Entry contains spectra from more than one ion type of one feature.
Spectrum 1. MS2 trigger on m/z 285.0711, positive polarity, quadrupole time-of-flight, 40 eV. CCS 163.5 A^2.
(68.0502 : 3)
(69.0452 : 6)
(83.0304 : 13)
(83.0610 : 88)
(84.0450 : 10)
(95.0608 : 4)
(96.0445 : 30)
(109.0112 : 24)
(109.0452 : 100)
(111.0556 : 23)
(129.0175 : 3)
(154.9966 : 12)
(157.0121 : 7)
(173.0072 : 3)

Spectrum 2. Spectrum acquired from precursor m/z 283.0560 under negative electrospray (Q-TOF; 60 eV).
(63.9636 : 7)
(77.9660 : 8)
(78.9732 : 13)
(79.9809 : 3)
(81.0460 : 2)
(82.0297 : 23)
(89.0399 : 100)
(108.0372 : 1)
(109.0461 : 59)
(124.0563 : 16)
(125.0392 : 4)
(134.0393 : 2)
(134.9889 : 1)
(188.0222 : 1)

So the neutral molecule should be 284.0638 from 285.0711 as [M+H]+; 284.0633 from 283.0560 as [M-H]-.
FORMULA: C12H13FN2O3S
FRAGMENTS: from the [M-H]- precursor, 109.0461 C7H6F-; 89.0399 C7H5-; 82.0297 C4H4NO-; 78.9732 HNO2S-; 77.9660 NO2S-
SMILES: Cc1ncoc1CNS(=O)(=O)c1cccc(F)c1C
